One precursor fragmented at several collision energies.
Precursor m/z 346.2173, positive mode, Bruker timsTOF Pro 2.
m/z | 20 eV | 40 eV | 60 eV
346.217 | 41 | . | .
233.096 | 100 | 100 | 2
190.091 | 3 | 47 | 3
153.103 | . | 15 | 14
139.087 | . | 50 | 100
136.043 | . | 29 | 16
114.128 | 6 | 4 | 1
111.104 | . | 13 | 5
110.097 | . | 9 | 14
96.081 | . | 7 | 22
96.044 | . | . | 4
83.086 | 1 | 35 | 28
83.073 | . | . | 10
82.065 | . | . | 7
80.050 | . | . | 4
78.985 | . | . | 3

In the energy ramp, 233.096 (C9H17N2O3S+) starts as the base peak and 139.087 (C7H11N2O+) ends as it.
Q: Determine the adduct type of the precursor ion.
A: [M+H]+
Q: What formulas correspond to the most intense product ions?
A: 233.096 C9H17N2O3S+, 190.091 C8H16NO2S+, 153.103 C8H13N2O+, 139.087 C7H11N2O+, 136.043 C4H10NO2S+, 111.104 C7H13N+, 110.097 C7H12N+, 96.081 C6H10N+
Q: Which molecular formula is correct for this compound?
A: C16H31N3O3S
Q: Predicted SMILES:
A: CN(CC1CCCC1)C(=O)NC1CCN(CCS(C)(=O)=O)CC1
